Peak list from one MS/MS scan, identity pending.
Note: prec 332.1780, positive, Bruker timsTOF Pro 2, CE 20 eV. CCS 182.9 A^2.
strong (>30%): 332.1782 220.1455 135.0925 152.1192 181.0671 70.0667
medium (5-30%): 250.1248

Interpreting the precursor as [M+H]+ gives M = 332.1780 - 1.0073, i.e. 331.1707 Da.
Taking C18H22FN3O2 from the 36 candidates at 10 ppm (+3.4 ppm error, RDBE 9).
Sub-formulas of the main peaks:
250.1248 C14H17FNO2+, loss of C4H6N2
181.0671 C10H10FO2+, loss of C8H13N3
70.0667 C4H8N+, loss of C14H15FN2O2; pyrrolinium (proline/pyrrolidine immonium)
Give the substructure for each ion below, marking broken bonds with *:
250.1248 *C1CCCN1C(=O)CCCOc1ccc(F)cc1
181.0671 *C(=O)CCCOc1ccc(F)cc1
70.0667 *C1CCCN1*
The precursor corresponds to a C18H22FN3O2 species with structure O=C(CCCOc1ccc(F)cc1)N1CCCC1c1cnn(C)c1.
Remember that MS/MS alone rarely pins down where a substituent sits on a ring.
